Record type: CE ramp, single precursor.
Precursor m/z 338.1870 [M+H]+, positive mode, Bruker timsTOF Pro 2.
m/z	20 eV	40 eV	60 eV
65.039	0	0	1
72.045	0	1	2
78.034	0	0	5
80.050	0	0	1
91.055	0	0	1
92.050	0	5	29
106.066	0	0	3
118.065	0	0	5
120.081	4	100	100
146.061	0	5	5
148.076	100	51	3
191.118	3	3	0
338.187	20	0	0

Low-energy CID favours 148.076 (C9H10NO+), whereas high-energy CID favours 120.081 (C8H10N+).
Formula: C20H23N3O2
Smiles: CN(C)C(=O)c1ccc2c(c1)CCN2C(=O)CCCc1ccccn1
